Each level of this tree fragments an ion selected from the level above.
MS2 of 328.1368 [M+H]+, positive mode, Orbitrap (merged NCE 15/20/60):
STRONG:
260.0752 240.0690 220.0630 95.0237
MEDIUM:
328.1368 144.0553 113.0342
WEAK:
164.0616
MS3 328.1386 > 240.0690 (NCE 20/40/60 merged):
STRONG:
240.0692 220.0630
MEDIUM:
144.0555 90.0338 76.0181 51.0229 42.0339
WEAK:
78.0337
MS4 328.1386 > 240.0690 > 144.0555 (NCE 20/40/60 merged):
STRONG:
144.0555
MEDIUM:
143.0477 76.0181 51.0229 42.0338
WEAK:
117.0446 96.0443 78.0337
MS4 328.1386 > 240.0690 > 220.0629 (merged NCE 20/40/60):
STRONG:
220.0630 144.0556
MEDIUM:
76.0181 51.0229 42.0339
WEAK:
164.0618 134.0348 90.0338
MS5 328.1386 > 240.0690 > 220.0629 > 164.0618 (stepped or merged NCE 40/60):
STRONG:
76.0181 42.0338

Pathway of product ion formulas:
C14H17F3N5O+ -(C5H9F)-> C9H8F2N5O+ -(CH2F2N2O)-> C8H6N3+
C14H17F3N5O+ -(C5H9F)-> C9H8F2N5O+ -(FH)-> C9H7FN5O+ -(CN2O)-> C8H7FN3+
Molecular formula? C14H16F3N5O. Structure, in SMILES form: Cn1cc(NC(=O)c2ccnn2C2CCCC2)c(C(F)(F)F)n1.
